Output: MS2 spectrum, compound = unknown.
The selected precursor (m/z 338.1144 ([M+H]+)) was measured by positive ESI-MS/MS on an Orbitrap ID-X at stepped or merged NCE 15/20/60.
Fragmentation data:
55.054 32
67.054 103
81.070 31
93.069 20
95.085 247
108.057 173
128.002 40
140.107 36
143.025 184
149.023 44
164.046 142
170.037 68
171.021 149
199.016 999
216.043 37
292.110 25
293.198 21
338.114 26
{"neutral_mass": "337.1081", "formula": "C17H20ClNO4", "rdbe": "8", "groups": "carboxylic acid; amide; methoxy; benzene ring; aryl chloride", "smiles": "COc1ccc(C(NC(=O)CC2=CCCCC2)C(=O)O)cc1Cl"}
